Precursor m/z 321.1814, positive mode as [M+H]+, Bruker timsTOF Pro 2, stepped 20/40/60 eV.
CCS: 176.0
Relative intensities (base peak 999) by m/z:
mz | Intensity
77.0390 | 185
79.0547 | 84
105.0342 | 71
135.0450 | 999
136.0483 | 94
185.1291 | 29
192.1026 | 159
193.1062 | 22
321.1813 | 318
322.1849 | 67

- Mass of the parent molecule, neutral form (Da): 320.1736
- Top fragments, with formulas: 192.1026 C11H14NO2+, 135.0450 C8H7O2+, 105.0342 C7H5O+, 79.0547 C6H7+, 77.0390 C6H5+
- Propose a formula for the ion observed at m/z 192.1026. C11H14NO2+
- From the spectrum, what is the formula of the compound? C17H24N2O4
- Exam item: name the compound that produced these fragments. 2-{[(1,3-dioxaindan-4-yl)methyl](ethyl)amino}-N-[(oxolan-2-yl)methyl]acetamide
- Predicted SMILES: CCN(CC(=O)NCC1CCCO1)Cc1cccc2c1OCO2
